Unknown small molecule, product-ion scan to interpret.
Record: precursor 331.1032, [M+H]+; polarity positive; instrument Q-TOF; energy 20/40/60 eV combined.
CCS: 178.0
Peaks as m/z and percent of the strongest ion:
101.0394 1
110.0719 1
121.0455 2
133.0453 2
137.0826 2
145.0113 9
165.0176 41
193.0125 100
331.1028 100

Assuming [M+H]+, what neutral mass results? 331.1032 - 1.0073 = 330.0959 Da.
For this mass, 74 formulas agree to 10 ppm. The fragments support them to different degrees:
C10H15ClN8O3 +1.1 ppm, 100%
C16H15FN4OS +2.6 ppm, 100%
C12H15FN4O6 -5.0 ppm, 100%
C8H11F5N8O -5.1 ppm, 100%
Same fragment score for C16H15FN4OS and C10H15ClN8O3; reported formula C16H15FN4OS (error +2.6 ppm, RDBE 11).
Subformula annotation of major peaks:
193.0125 C10H6FOS+, loss of C6H10N4
165.0176 C9H6FS+, loss of C7H10N4O
Each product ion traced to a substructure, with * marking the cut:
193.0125 *C(=O)c1sc2cccc(F)c2c1C
165.0176 *c1sc2cccc(F)c2c1C
So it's Cc1c(C(=O)N2CCn3c(C)nnc3C2)sc2cccc(F)c12, which fits C16H15FN4OS.
